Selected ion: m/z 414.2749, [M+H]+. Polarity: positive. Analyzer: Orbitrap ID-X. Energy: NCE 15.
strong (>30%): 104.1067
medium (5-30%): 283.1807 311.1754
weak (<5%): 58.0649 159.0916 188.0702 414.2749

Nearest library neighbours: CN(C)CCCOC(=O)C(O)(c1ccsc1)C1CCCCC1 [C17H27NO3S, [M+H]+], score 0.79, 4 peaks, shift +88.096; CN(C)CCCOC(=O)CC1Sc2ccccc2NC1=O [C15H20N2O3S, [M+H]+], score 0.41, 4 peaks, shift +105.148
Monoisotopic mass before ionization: 413.2678
Which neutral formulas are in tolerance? C24H35N3O3 (-0.5 ppm), C20H39F3NO2P (+1.4 ppm), C18H36N7O2P (+2.0 ppm), C18H41Cl2N5O (-2.9 ppm), C17H32FN9O2 (+3.2 ppm); 24 CHNOPSFCl formulas within 5 ppm
Elemental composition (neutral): C24H35N3O3
Compound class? Amino acids, peptides, and analogues
Groups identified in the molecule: amide, benzene ring, indole
Putative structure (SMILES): CCOCCCNC(=O)C(Cc1c[nH]c2ccccc12)NC(=O)C1CCC(C)CC1
Identified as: N-(3-ETHOXYPROPYL)-3-(1H-INDOL-3-YL)-2-[(4-METHYLCYCLOHEXYL)FORMAMIDO]PROPANAMIDE
